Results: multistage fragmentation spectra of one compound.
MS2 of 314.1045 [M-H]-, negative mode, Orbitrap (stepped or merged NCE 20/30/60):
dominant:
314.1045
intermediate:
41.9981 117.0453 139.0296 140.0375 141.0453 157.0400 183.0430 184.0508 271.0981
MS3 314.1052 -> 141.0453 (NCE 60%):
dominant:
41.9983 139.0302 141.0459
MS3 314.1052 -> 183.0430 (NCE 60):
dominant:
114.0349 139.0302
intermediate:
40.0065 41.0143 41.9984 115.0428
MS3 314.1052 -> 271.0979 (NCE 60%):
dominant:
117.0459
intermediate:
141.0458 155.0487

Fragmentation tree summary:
C18H12N5O- -(C8H7N2)-> C10H5N3O-
C18H12N5O- -(CHNO)-> C17H11N4-
{"formula": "C18H13N5O", "smiles": "c1cc(-c2nc(Cn3cnc4ccccc43)no2)c2[nH]ccc2c1"}
